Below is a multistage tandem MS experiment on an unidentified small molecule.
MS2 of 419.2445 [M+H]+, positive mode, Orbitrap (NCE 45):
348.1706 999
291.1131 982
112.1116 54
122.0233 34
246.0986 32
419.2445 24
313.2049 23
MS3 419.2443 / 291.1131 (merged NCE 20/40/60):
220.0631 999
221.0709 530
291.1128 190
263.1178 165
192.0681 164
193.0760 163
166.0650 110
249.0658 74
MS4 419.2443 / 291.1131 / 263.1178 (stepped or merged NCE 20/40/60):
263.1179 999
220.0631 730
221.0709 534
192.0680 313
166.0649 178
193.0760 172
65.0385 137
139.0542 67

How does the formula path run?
C25H31N4O2+, minus C7H16N2 gives C18H15N2O2+, minus CO gives C17H15N2O+
{"formula": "C25H30N4O2", "smiles": "N(CCCN1CCCC1)C(=O)c1ccc(-c2nc3ccccc3n(CCC)c2=O)cc1", "name": "4-(3-OXO-4-PROPYL-3,4-DIHYDROQUINOXALIN-2-YL)-N-[3-(PYRROLIDIN-1-YL)PROPYL]BENZAMIDE"}
